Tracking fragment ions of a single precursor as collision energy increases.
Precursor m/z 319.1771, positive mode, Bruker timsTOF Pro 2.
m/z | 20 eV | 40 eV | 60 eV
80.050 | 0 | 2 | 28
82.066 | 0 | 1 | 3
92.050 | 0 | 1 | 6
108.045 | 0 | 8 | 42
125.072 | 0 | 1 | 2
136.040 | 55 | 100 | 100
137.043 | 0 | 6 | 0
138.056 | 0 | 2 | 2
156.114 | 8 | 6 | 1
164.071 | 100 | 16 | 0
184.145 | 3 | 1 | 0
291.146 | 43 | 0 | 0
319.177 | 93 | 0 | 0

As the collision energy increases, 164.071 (C9H10NO2+) gives way to 136.040 (C7H6NO2+) as the dominant ion.
Q: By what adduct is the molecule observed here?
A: [M+H]+
Q: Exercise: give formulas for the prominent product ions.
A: 291.146 C14H19N4O3+; 164.071 C9H10NO2+; 136.040 C7H6NO2+; 108.045 C6H6NO+; 80.050 C5H6N+
Q: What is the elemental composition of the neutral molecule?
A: C16H22N4O3
Q: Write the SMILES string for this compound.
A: CCOc1nc(C)ccc1C(=O)N1CCC2C(C1)NC(=O)N2C
